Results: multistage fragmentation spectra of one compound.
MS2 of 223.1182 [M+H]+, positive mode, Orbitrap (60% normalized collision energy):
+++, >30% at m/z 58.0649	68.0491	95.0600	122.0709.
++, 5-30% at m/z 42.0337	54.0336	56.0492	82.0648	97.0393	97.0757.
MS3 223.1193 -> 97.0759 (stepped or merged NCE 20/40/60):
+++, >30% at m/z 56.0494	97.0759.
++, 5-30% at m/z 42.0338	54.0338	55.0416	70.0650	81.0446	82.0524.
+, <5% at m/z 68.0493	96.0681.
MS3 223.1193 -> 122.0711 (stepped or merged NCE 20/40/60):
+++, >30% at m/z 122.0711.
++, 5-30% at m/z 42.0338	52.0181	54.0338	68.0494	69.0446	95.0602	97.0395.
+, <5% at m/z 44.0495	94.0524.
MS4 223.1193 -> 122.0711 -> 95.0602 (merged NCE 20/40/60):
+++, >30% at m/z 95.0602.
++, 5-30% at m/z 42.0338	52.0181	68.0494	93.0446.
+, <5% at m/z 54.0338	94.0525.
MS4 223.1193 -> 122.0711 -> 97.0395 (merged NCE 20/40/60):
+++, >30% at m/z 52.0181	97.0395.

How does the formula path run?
C10H15N4O2+ -(C5H6N2O2)-> C5H9N2+
C10H15N4O2+ -(C4H7NO2)-> C6H8N3+ -(CHN)-> C5H7N2+
Q: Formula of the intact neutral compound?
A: C10H14N4O2
Q: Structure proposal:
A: CN1CCN(c2cnc(C(=O)O)cn2)CC1
